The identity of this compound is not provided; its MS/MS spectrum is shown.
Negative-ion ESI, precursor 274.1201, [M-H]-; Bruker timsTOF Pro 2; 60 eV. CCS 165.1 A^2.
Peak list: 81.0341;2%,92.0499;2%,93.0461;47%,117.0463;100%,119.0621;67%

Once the [M-H]- adduct is accounted for, M = 274.1201 + 1.0073 = 275.1274 Da.
My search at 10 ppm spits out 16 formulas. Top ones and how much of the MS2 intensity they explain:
C14H17N3O3 +1.4 ppm, 100%
C12H19F2N3S +2.2 ppm, 100%
C12H22NO4P -4.6 ppm, 100%
C8H18N7O2P +5.2 ppm, 100%
C12H14FN7 -7.6 ppm, 100%
C14H17N3O3 and C12H14FN7 tie on the fragments. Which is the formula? C14H17N3O3 (+1.4 ppm, RDBE 8).
Sub-formulas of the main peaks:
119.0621 C7H7N2-, loss of C7H9NO3
117.0463 C7H5N2-, loss of C7H11NO3
93.0461 C5H5N2-, loss of C9H11NO3
Which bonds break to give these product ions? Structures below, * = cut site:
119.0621 *c1cncnc1C1CC1
117.0463 *c1cncnc1C1CC1
Match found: C14H17N3O3 / O=C(O)C1CCCN(C(=O)c2cncnc2C2CC2)C1
